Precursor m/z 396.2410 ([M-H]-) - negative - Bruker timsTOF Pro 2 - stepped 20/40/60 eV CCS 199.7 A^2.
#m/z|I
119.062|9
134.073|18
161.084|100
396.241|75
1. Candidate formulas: C22H31N5O2 (+1.3 ppm), C15H36N5O5P (+7.2 ppm), C14H32FN7O5 (+8.5 ppm); 34 CHNOPSFCl formulas within 10 ppm
2. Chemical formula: C22H31N5O2
3. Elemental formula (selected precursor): C22H30N5O2-
4. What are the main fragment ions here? 161.084 C8H9N4-; 134.073 C7H8N3-; 119.062 C7H7N2-
5. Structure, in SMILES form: Cc1[nH]c2ncnc(NC(=O)C3CCC(NC(=O)CC4CCCC4)CC3)c2c1C
6. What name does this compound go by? 4-(2-cyclopentylacetamido)-N-{5,6-dimethyl-7H-pyrrolo[2,3-d]pyrimidin-4-yl}cyclohexane-1-carboxamide
